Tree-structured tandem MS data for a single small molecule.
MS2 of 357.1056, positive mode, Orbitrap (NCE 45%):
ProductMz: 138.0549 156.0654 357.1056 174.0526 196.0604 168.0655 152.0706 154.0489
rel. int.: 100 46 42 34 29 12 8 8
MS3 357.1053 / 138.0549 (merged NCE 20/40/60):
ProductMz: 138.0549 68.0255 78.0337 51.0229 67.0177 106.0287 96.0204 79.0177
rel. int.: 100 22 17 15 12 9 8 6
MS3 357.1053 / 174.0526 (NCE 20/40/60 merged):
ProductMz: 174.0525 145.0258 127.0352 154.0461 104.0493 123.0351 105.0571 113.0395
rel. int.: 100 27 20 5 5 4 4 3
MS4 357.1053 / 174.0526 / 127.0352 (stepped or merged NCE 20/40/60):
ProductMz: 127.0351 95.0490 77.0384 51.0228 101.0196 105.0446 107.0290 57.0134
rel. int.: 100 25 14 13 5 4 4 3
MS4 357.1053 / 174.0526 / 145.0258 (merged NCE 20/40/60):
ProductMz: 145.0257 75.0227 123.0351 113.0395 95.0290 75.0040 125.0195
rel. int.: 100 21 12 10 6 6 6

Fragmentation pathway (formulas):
C16H16F3N2O4+, minus C9H8F3NO2 gives C7H8NO2+
C16H16F3N2O4+, minus C8H9NO4 gives C8H7F3N+, minus CH2FN gives C7H5F2+
C16H16F3N2O4+, minus C8H9NO4 gives C8H7F3N+, minus CH3N gives C7H4F3+
Adduct: [M+H]+
Formula: C16H15F3N2O4
Smiles: COc1cn(CC(=O)Nc2cccc(C(F)(F)F)c2)c(CO)cc1=O
